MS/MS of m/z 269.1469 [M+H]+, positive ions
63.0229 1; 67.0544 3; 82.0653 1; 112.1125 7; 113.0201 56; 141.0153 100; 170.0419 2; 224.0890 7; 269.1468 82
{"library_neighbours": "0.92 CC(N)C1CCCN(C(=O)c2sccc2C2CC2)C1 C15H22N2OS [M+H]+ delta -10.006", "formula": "C14H18F2N2O", "fragments": "224.0890 C12H12F2NO+; 141.0153 C7H3F2O+; 113.0201 C6H3F2+; 112.1125 C7H14N+", "neutral_losses": "C2H7N (dimethylamine or ethylamine) to 224.0890", "smiles": "C1C(CNC(=O)c2ccc(F)c(F)c2)CC1N(C)C", "instrument": "Bruker timsTOF Pro 2", "collision_energy": "stepped 20/40/60 eV", "ccs": "160.0"}
